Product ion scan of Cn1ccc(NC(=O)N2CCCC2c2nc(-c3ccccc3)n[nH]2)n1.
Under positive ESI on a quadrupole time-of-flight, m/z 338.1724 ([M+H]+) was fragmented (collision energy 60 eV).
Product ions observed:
mz,intensity,formula
96.056,17,C4H6N3+
104.050,34,
119.061,15,
124.052,62,C5H6N3O+
146.072,100,C8H8N3+
159.080,12,
196.088,11,C12H10N3+
198.103,28,C12H12N3+
